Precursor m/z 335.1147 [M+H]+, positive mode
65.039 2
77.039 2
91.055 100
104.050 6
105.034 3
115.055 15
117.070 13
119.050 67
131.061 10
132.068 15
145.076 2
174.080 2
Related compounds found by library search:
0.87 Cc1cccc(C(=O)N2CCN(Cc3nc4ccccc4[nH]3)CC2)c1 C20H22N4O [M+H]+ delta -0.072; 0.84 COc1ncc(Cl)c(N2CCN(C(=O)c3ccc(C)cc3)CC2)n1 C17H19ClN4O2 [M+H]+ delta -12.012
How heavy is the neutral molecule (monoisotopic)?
334.1066
Formula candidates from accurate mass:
C18H14N4O3 (+2.5 ppm), C14H19FO8 (+3.1 ppm), C13H15ClN8O (+5.1 ppm), C11H23FO8S (-7.0 ppm); 79 CHNOPSFCl formulas within 10 ppm
Provide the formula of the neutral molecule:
C18H14N4O3
Deduce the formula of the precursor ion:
C18H15N4O3+
Annotated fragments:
132.068 C8H8N2+; 131.061 C8H7N2+; 91.055 C7H7+
Single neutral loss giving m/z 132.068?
C10H7N2O3
Sum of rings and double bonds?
14
Please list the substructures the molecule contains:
benzene ring
What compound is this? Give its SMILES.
Cc1cccc(-c2nnc(COc3cccc(-c4nnco4)c3)o2)c1
Instrument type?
Bruker timsTOF Pro 2
Which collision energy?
60 eV
Collision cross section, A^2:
178.1
